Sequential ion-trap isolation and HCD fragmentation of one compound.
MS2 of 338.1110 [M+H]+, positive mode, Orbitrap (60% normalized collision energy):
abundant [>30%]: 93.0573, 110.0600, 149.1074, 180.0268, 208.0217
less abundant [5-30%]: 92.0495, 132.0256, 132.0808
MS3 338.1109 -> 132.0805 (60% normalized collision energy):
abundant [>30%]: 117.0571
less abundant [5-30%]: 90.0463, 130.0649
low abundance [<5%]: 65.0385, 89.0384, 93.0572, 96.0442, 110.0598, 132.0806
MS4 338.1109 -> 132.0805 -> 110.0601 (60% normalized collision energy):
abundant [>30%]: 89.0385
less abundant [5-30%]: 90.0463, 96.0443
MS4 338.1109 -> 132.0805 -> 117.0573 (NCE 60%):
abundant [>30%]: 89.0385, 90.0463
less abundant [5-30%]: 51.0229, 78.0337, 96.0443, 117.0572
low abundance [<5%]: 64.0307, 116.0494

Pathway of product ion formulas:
C16H15F3N3O2+ -(C7H5F3N2O2)-> C9H10N+ -(CH3)-> C8H7N+
1. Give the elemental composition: C16H14F3N3O2
2. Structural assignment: O=C(c1cc(C(F)(F)F)c[nH]c1=O)N(Cc1ccccn1)C1CC1
